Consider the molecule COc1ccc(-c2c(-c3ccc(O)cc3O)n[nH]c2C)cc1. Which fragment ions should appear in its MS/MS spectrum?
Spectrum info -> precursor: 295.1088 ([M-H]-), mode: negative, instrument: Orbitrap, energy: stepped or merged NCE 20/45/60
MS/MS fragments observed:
295.1075 100
280.0841 39
279.0763 15
252.0891 11
237.0560 5
251.0737 3
